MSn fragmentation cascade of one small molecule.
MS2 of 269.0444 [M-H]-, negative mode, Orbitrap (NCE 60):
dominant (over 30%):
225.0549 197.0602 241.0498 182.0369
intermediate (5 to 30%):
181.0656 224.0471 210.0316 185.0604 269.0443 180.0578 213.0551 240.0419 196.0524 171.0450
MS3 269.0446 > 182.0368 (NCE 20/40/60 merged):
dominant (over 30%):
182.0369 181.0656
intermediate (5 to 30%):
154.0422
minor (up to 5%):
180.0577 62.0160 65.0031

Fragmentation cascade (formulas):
C15H9O5- -(C3H3O3)-> C12H6O2-
Molecular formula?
C15H10O5
Biosynthesis-based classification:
Polyketides > Polycyclic aromatic polyketides
Best-matching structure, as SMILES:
Cc1cc(O)c2c(c1)C(=O)c1cc(O)cc(O)c1C2=O
What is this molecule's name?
emodin
